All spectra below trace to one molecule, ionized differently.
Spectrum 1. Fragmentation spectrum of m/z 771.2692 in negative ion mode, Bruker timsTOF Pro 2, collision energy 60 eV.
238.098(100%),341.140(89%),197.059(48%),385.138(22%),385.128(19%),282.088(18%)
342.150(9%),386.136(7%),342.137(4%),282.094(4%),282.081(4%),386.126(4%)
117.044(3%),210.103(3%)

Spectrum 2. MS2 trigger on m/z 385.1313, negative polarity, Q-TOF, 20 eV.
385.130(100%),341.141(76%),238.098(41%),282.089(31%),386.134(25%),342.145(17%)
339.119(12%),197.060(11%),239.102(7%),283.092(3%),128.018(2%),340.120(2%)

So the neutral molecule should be 386.1382 from 771.2692 as [2M-H]-; 386.1386 from 385.1313 as [M-H]-.
{"formula": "C22H18N4O3", "fragments": "from the [2M-H]- precursor, 341.140 C21H17N4O-", "smiles": "O=C(O)C1CCC(c2nc3ccccc3c3nc(=O)c(-c4ccccc4)nn23)C1"}
